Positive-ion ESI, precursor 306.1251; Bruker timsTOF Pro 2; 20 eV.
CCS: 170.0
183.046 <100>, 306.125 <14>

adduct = [M+H]+
neutral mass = 305.1176
formula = C15H16FN3O3
fragments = 183.046 C9H8FO3+
smiles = COc1cc(F)c(C(=O)N2CCc3[nH]ncc3C2)cc1OC
